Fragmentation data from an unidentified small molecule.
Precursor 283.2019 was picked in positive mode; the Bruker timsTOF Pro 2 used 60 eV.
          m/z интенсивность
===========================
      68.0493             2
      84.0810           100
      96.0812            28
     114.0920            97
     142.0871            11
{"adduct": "[M+H]+", "fragments": "142.0871 C7H12NO2+, 114.0920 C6H12NO+, 96.0812 C6H10N+, 84.0810 C5H10N+", "diagnostic_ions": "84.0810 = tetrahydropyridinium (piperidine type)", "formula": "C15H26N2O3", "rdbe": "4", "smiles": "CN(C(=O)CN1CCCCC1C(=O)O)C1CCCCC1"}
